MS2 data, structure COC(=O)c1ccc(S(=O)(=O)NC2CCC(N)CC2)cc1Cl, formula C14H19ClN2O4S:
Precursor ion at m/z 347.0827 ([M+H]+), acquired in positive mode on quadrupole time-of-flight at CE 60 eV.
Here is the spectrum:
-----
185.959, 0.11;
169.005, 0.14 <C8H6ClO2+>;
153.984, 0.12;
152.975, 0.29;
136.979, 1.00 <C7H2ClO+>;
119.014, 0.18 <C7H3O2+>;
108.984, 0.24 <C6H2Cl+>;
105.070, 0.18;
98.097, 0.14 <C6H12N+>;
81.070, 0.77 <C6H9+>;
79.054, 0.48 <C6H7+>;
77.039, 0.27 <C6H5+>
-----
CCS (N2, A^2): 184.4
